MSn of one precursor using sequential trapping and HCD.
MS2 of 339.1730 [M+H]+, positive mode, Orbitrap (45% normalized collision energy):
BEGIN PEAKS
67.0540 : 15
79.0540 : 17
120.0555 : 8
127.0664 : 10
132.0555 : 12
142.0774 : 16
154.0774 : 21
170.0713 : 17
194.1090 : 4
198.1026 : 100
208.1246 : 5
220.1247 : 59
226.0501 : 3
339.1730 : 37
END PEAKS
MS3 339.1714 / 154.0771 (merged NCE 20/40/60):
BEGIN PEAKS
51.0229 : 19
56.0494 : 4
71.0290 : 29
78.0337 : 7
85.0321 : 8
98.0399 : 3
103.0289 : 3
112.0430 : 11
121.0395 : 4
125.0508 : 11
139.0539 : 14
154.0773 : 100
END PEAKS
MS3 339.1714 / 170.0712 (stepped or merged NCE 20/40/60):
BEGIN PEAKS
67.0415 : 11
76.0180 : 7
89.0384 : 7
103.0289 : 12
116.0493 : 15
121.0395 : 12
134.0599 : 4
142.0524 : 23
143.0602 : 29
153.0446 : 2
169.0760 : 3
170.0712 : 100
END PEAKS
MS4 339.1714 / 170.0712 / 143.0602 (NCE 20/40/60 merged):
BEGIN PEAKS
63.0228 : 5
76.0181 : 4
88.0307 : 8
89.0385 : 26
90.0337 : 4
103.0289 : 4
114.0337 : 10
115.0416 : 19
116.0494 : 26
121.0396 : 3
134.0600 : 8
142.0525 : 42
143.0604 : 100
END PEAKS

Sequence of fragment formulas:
C18H20FN6+, minus C11H11N3 gives C7H9FN3+
C18H20FN6+, minus C8H12FN3 gives C10H8N3+, minus CHN gives C9H7N2+
Q: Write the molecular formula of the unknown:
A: C18H19FN6
Q: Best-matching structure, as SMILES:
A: c1(N2CC3CCN(c4ncnc(CC)c4F)C3C2)ccc(C#N)cn1
